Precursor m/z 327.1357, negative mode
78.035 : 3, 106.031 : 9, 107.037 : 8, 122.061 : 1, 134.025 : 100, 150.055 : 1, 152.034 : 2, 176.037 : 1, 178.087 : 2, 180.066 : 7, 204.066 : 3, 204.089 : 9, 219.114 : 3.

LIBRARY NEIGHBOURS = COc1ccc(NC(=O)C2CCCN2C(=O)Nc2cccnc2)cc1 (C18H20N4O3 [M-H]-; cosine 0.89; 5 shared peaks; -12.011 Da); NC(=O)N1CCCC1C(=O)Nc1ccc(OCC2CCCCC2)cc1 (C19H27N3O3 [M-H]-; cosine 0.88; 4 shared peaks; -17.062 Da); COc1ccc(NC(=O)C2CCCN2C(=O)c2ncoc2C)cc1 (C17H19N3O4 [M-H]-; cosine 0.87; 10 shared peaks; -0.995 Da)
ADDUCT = [M-H]-
FORMULA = C18H20N2O4
FRAGMENTS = 204.089 C11H12N2O2-, 180.066 C9H10NO3-, 134.025 C7H4NO2-, 107.037 C6H5NO-, 106.031 C6H4NO-
SMILES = c1coc(C)c1C(=O)N1CCCC1C(=O)Nc1ccc(OC)cc1
INSTRUMENT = Bruker timsTOF Pro 2
COLLISION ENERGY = 40 eV
CCS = 182.9
